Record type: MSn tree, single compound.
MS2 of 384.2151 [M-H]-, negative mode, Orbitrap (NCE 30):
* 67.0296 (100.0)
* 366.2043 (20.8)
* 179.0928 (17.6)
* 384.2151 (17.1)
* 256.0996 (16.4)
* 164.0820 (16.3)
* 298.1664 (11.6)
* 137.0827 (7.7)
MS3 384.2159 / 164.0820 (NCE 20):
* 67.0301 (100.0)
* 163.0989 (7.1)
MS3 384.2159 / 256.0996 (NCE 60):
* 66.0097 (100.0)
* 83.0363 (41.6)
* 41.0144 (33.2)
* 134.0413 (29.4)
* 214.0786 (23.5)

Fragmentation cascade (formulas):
C19H26N7O2-, minus C11H16N4O gives C8H10N3O-
Formula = C19H27N7O2
Smiles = N(CC1CC(O)CN1c1cc(N(C)C)ncn1)C(=O)C1CC(n2ccnc2)C1
